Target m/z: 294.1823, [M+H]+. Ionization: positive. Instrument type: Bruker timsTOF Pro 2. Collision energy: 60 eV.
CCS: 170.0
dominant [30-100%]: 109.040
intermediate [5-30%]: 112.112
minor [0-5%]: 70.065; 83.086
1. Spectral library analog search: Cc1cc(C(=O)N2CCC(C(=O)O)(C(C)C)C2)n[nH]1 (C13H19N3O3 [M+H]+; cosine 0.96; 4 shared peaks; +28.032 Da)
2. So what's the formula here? C15H23N3O3
3. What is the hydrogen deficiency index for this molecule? 6
4. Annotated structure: C1(C(=O)OCC)(C(C)C)CCN(C(=O)c2cc(C)n[nH]2)C1
